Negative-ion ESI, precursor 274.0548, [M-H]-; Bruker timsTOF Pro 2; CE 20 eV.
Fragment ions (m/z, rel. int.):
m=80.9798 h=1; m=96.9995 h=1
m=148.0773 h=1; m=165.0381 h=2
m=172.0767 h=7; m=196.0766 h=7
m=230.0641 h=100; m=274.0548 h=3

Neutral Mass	275.0616
Neutral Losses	CO2 (carbon dioxide) to 230.0641
Formula	C14H13NO3S
Rdbe	9
Smiles	Cc1ccc(C)c(C(=O)Nc2cc(C(=O)O)cs2)c1
